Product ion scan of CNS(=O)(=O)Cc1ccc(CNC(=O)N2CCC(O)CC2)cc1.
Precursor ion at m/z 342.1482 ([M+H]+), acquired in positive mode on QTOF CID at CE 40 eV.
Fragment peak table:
84.0813 (999), 91.0548 (111), 93.0691 (63), 102.0918 (604), 104.0621 (391), 128.0720 (188), 167.0139 (69), 198.0583 (133)
